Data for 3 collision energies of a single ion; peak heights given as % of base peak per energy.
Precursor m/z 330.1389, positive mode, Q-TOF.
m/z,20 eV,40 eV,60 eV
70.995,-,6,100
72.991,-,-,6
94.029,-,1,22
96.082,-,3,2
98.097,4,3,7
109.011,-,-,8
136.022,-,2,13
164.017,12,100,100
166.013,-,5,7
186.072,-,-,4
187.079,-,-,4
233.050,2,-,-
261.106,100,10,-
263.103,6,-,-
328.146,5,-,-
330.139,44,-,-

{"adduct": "[M+H]+", "fragments": "261.106 C14H17N2OS+, 164.017 C8H6NOS+, 136.022 C7H6NS+", "formula": "C16H19N5OS", "smiles": "c1coc(-c2nc(CN3CCCCC3Cn3cncn3)cs2)c1"}
